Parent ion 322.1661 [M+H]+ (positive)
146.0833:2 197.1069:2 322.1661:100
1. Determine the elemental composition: C18H19N5O
2. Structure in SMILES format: COc1cc(N2CCC(c3ccc4cccnc4n3)CC2)ncn1
3. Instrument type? Orbitrap ID-X
4. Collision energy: NCE 20
